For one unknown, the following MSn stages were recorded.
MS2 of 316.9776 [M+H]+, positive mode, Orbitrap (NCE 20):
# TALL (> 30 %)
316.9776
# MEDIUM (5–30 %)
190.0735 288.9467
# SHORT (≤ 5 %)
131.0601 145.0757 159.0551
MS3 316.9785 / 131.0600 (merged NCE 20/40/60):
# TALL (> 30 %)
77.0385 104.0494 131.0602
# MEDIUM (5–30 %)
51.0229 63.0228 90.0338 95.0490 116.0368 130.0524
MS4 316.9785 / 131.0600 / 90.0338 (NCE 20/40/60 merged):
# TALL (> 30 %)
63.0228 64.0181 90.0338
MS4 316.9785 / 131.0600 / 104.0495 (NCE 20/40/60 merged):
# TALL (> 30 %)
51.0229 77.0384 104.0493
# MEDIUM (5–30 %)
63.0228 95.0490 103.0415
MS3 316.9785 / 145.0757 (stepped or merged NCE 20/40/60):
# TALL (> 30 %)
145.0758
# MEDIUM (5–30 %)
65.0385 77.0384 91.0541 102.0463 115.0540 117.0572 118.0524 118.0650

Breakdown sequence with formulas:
C10H10IN2O2+, minus C2H3IO2 gives C8H7N2+, minus C2H3N gives C6H4N+
C10H10IN2O2+, minus C2H3IO2 gives C8H7N2+, minus CHN gives C7H6N+
C10H10IN2O2+, minus CHIO2 gives C9H9N2+
{"formula": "C10H9IN2O2", "smiles": "COC(=O)c1ccc2c(I)n(C)nc2c1"}
